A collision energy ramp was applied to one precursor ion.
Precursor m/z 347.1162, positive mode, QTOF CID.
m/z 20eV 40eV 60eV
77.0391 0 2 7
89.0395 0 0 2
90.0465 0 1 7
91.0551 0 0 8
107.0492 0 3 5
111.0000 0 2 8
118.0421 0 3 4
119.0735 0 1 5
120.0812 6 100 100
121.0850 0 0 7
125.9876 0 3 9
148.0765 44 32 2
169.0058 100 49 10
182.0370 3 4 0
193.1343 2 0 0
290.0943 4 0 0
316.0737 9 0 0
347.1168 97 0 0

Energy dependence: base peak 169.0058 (C8H6ClO2+) at low CE -> 120.0812 (C8H10N+) at high CE.
What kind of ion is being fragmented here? [M+H]+
Which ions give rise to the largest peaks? 169.0058 C8H6ClO2+, 148.0765 C9H10NO+, 120.0812 C8H10N+
MolecularFormula: C18H19ClN2O3
Q: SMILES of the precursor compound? CNC(=O)c1ccc(CN(C)C(=O)c2ccc(Cl)cc2OC)cc1
Name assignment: 4-chloro-2-methoxy-N-methyl-N-{[4-(methylcarbamoyl)phenyl]methyl}benzamide
